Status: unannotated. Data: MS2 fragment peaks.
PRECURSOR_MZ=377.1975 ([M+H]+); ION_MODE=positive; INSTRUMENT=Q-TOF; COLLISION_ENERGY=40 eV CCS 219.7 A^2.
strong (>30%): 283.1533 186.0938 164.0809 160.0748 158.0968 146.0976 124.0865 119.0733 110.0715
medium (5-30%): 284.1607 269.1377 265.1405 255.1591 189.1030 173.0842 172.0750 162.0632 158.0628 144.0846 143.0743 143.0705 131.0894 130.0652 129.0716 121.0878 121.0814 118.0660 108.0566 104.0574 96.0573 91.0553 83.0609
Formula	C22H24N4O2
Smiles	Cc1c(COc2ccccc2)cccc1NC1CCN(c2cnn(C)c2)C1=O
